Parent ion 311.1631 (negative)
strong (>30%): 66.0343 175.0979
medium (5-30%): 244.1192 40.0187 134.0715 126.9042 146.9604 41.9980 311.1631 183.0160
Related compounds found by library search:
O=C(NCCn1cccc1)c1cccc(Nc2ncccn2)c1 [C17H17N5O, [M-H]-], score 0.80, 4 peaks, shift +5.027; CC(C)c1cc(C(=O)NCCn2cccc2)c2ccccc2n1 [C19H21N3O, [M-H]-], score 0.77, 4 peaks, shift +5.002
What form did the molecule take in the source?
[M-H]-
What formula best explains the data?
C16H20N6O
Identify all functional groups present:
amide; pyrazole
SMILES:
Cc1nn(C)c(C)c1-c1cc(C(=O)NCCn2cccc2)[nH]n1
Instrument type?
Orbitrap ID-X
Energy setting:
NCE 45%
